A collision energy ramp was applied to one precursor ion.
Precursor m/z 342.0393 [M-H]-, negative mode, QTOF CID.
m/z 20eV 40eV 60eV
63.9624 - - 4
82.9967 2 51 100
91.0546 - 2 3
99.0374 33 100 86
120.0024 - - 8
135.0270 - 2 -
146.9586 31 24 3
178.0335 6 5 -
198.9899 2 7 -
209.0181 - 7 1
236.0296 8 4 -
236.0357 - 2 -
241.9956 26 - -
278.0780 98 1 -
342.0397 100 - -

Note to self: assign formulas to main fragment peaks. 278.0780 C13H13FN3OS-, 241.9956 C9H8NO3S2-, 99.0374 C4H4FN2-. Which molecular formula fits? C13H14FN3O3S2. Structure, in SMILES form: Cc1[nH]nc(C(=O)NC2CC(C)S(=O)(=O)c3sccc32)c1F.
